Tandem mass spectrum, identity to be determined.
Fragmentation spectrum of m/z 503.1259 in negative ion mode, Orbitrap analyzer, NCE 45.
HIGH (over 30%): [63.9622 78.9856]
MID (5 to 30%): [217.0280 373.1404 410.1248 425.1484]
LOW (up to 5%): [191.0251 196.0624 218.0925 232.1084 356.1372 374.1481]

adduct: [M-H]-
fragments: 425.1484 C21H22ClN6O2-, 78.9856 CH3O2S-, 63.9622 O2S-
formula: C22H25ClN6O4S
rdbe: 13
class: Organoheterocyclic compounds > Oxazinanes > Morpholines
smiles: COc1cc(N2CCOCC2)ccc1Nc1ncc(Cl)c(Nc2ccccc2NS(C)(=O)=O)n1
